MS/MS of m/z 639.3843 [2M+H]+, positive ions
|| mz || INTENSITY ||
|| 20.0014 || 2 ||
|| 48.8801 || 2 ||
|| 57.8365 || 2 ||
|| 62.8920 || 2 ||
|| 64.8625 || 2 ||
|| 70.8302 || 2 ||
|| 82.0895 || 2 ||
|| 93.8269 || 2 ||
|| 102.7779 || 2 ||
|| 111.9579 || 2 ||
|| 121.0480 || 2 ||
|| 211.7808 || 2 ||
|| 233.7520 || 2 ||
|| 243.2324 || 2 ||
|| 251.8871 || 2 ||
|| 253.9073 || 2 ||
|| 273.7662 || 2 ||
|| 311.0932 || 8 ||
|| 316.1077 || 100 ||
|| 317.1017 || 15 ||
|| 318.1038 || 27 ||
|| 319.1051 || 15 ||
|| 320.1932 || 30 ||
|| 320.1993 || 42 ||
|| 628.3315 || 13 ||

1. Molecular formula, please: C17H25N3O3
2. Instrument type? Bruker timsTOF Pro 2
3. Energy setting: 20 eV
4. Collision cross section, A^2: 242.4
